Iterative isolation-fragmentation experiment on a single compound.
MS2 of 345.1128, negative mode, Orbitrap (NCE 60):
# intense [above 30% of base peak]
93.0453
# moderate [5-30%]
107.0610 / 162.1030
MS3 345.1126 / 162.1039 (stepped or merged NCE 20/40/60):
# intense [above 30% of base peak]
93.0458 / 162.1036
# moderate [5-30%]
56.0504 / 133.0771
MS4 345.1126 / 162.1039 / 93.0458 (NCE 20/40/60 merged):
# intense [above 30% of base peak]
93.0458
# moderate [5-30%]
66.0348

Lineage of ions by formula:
C17H18ClN4O2-, minus C8H6ClNO2 gives C9H12N3-, minus C4H7N gives C5H5N2-
{"adduct": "[M-H]-", "formula": "C17H19ClN4O2", "smiles": "COc1cc(NC(=O)N2CCN(c3ccncc3)CC2)ccc1Cl"}
